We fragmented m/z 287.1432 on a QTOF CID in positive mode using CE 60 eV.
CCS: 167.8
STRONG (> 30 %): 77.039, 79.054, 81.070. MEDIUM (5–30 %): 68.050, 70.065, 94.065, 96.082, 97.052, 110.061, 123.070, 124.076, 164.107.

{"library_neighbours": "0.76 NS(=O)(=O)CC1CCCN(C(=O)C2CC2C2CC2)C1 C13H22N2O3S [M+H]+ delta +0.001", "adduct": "[M+H]+", "formula": "C13H22N2O3S", "precursor_ion": "C13H23N2O3S+", "groups": "amide; sulfonamide; pyrrolidine", "smiles": "CN(C(=O)C1CC1C1CC1)C1CCN(S(C)(=O)=O)C1"}
